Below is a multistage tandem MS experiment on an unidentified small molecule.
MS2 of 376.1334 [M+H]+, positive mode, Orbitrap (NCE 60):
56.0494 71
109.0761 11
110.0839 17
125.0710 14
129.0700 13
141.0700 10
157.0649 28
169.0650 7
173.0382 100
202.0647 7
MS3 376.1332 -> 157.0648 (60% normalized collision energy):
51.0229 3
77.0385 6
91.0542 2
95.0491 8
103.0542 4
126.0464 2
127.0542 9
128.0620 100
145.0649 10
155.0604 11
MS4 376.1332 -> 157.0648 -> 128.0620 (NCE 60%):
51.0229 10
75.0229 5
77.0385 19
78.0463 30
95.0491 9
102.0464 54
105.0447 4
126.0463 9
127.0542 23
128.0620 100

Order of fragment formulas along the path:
C18H22N3O4S+ -(C7H13N3O3S)-> C11H9O+ -(CHO)-> C10H8+
Formula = C18H21N3O4S
Smiles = Cc1nn(C)c(C)c1S(=O)(=O)N1CCC2(CC1)OC(=O)c1ccccc12
